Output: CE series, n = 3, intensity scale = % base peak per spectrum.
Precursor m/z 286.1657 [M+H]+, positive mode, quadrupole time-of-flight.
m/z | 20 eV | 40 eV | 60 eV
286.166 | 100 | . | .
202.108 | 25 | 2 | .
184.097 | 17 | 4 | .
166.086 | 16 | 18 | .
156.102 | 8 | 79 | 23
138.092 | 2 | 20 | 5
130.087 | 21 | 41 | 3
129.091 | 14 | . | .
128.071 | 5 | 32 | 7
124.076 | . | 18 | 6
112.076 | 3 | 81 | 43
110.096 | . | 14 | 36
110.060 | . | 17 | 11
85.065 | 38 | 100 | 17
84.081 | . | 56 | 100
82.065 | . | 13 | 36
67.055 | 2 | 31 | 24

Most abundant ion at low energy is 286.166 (C14H24NO5+); at high energy it is 84.081 (C5H10N+).
Molecular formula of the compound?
C14H23NO5
Give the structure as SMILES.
CC(OCC1CCCO1)C(=O)N1CCCC(C(=O)O)C1
